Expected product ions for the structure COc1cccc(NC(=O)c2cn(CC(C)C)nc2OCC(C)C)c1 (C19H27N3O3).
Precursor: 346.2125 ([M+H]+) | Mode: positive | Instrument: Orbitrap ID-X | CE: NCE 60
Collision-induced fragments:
41.0385 = 3
57.0697 = 33
85.0393 = 5
111.0186 = 100
124.0754 = 35
129.0292 = 7
167.0814 = 37
185.0920 = 6
